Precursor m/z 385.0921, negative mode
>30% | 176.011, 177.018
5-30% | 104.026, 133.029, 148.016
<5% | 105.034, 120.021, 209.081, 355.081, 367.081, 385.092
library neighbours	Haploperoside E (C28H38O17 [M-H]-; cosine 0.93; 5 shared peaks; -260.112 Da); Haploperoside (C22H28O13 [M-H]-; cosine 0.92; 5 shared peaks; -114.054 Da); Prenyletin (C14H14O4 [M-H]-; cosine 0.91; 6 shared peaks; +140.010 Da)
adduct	[M-H]-
neutral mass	386.1002
formula	C20H18O8
fragments	177.018 C9H5O4-, 176.011 C9H4O4-, 148.016 C8H4O3-
class	Lignans, neolignans and related compounds / Coumarinolignans
groups	phenol, alcohol, methoxy, benzene ring
smiles	COc1cc(C2Oc3cc4oc(=O)ccc4cc3OC2CO)cc(OC)c1O
name	Moluccanin
reported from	Aleurites moluccanus
instrument	Orbitrap ID-X
collision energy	NCE 20/30/60 merged
